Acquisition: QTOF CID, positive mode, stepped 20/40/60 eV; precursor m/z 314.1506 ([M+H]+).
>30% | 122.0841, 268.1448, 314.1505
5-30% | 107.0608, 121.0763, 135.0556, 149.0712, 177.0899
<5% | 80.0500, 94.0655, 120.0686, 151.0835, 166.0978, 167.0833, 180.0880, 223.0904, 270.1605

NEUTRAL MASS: 313.1426
PRECURSOR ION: C17H20N3O3+
FRAGMENTS: 268.1448 C16H18N3O+, 149.0712 C8H9N2O+, 135.0556 C7H7N2O+, 122.0841 C7H10N2+, 121.0763 C7H9N2+
NEUTRAL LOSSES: CH2O2 (formic acid (or H2O + CO)) to 268.1448
FORMULA: C17H19N3O3
RDBE: 10
SMILES: CN(C)c1ccc(C(=O)NC(Cc2ccccc2)C(=O)O)cn1
